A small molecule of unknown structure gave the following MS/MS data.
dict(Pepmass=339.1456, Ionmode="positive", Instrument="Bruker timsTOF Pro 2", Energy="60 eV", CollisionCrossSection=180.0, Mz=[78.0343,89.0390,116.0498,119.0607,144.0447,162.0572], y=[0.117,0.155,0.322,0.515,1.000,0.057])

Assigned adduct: [M+H]+. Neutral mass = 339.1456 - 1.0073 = 338.1383 Da.
Taking C18H18N4O3 from the 56 candidates at 10 ppm (+1.3 ppm error, RDBE 12).
Product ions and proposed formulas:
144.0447 C9H6NO+, loss of C9H13N3O2
119.0607 C7H7N2+, loss of C11H12N2O3
116.0498 C8H6N+, loss of C10H13N3O3
78.0343 C5H4N+, loss of C13H15N3O3
Substructures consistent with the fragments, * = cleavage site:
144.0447 *c1cc(=O)c2ccccc2[nH]1
Identified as 2-[(4R)-2-(1H-imidazol-2-yl)-4-methoxypyrrolidine-1-carbonyl]-1,4-dihydroquinolin-4-one (C18H18N4O3); SMILES: COC1CC(c2ncc[nH]2)N(C(=O)c2cc(=O)c3ccccc3[nH]2)C1
